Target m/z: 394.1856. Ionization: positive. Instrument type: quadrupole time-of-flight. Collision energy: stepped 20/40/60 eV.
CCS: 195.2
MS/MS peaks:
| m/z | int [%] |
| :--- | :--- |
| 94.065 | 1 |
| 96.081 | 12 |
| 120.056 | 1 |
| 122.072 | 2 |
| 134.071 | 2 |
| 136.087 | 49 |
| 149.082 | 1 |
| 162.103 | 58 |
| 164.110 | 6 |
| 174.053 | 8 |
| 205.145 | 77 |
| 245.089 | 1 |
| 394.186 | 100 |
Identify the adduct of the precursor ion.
[M+H]+
Which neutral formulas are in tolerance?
C19H22F3N5O (+1.7 ppm), C13H25ClFN9O2 (-5.2 ppm), C12H28FN3O10 (+6.2 ppm); 81 CHNOPSFCl formulas within 10 ppm
Which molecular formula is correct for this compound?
C19H22F3N5O
Formula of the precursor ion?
C19H23F3N5O+
Assigned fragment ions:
205.145 C11H17N4+, 162.103 C9H12N3+, 136.087 C7H10N3+
Structural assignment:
O=C(CN1CCCC(c2nncn2C2CC2)C1)Nc1cccc(C(F)(F)F)c1
Which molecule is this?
2-[3-(4-cyclopropyl-4H-1,2,4-triazol-3-yl)piperidin-1-yl]-N-[3-(trifluoromethyl)phenyl]acetamide
